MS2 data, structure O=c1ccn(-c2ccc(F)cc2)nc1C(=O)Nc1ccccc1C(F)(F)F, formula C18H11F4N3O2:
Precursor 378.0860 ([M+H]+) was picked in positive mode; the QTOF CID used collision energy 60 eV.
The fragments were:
- High, above 30% of base peak: 134.040,160.044,189.047
- Mid, 5-30%: 95.030 [C6H4F+],107.030 [C7H4F+],114.034,123.025,141.045,145.027,175.031
- Low, below 5%: 75.023 [C6H3+],197.033
CCS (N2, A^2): 177.9
